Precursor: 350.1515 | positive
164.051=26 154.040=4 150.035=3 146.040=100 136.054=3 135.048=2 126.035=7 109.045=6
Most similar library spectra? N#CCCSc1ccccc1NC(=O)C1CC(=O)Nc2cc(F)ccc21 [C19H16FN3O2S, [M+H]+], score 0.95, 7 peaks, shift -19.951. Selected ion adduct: [M+H]+. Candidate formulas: C17H20FN3O4 (+1.3 ppm), C11H24N7O2PS (-2.2 ppm), C17H23N3O3S (-5.1 ppm), C9H25ClFN7O2S (-5.9 ppm); 62 CHNOPSFCl formulas within 10 ppm. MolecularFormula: C17H20FN3O4. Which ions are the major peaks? 164.051 C9H7FNO+, 150.035 C8H5FNO+, 146.040 C9H5FN+, 136.054 C8H7FN+, 109.045 C7H6F+. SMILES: CC(C)NC(=O)OC1CN(C(=O)C2CC(=O)Nc3cc(F)ccc32)C1. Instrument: Bruker timsTOF Pro 2. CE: 60 eV. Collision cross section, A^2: 183.6.
